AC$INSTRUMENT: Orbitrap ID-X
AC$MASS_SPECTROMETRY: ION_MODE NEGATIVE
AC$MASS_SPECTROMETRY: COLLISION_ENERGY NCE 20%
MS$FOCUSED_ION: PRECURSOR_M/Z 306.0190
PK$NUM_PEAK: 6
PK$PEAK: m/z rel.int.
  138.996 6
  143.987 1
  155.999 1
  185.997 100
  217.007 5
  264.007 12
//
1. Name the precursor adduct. [M-H]-
2. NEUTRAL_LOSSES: C2H2O (ketene) to 264.007
3. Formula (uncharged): C12H9N3O5S
4. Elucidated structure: CC(=O)Oc1ccccc1C(=O)Nc1ncc([N+](=O)[O-])s1
5. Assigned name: Nitazoxanide
